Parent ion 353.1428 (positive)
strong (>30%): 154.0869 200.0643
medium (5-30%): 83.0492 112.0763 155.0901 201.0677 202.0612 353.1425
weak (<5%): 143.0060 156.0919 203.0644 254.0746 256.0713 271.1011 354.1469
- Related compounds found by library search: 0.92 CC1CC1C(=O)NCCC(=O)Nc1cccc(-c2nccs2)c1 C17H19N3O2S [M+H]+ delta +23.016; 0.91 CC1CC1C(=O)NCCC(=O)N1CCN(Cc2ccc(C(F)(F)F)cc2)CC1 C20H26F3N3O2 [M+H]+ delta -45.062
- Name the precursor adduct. [M+H]+
- What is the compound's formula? C18H22ClFN2O2
- Sum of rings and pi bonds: 8
- Proposed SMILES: CC1CC1C(=O)NCCC(=O)N(Cc1c(F)cccc1Cl)C1CC1
- Which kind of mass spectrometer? Bruker timsTOF Pro 2
- CE: 20 eV
- CCS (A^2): 180.9
